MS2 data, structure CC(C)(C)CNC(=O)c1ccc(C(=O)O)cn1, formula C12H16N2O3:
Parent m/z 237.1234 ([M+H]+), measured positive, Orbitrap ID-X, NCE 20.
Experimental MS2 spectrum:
237.1236,100% "C12H17N2O3+"
219.1130,2% "C12H15N2O2+"
167.0453,54% "C7H7N2O3+"
149.0347,37% "C7H5N2O2+"
71.0854,31% "C5H11+"
43.0543,3% "C3H7+"
41.0386,2% "C3H5+"
